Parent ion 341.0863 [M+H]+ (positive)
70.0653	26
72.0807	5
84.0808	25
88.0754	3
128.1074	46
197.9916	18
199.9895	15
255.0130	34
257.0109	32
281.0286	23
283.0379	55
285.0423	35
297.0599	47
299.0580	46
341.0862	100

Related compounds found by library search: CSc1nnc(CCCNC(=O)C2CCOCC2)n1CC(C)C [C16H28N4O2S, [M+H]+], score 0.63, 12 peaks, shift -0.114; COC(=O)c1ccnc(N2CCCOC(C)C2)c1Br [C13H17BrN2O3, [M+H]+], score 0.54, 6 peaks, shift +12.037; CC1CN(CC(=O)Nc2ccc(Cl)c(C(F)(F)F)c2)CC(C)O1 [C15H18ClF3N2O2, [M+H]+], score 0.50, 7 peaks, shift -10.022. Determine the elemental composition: C15H21BrN2O2. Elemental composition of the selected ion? C15H22BrN2O2+. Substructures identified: amide; alcohol; tertiary amine; benzene ring; aryl bromide. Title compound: N-(4-bromo-2-methylphenyl)-2-[cyclopropyl(3-hydroxypropyl)amino]acetamide. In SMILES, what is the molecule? Cc1cc(Br)ccc1NC(=O)CN(CCCO)C1CC1. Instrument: Bruker timsTOF Pro 2. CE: 20 eV. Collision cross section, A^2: 173.8.
